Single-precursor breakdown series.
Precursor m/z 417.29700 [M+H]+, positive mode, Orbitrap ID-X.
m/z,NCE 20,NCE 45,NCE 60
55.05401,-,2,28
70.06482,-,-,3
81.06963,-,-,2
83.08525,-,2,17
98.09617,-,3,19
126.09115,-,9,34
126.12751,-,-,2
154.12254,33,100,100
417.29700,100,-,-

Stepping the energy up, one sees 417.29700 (C22H37N6O2+) lose its lead to 154.12254 (C9H16NO+).
Q: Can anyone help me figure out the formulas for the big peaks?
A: 154.12254 C9H16NO+, 126.09115 C7H12NO+, 98.09617 C6H12N+, 83.08525 C6H11+, 55.05401 C4H7+
Q: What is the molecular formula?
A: C22H36N6O2
Q: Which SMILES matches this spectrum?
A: NC(=O)C1CCN(c2nnc(C3CCCC3)n2CCC(=O)N2CCCCCC2)CC1
